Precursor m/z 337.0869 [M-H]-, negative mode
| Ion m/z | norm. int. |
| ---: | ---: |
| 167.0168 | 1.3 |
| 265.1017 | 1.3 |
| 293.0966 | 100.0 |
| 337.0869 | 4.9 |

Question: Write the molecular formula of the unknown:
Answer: C15H18N2O5S
Question: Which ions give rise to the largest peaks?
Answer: 293.0966 C14H17N2O3S-
Question: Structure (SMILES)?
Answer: Cc1c(C(=O)O)oc2ccc(S(=O)(=O)N3CCN(C)CC3)cc12
Question: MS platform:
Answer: Orbitrap ID-X
Question: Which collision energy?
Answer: NCE 20%
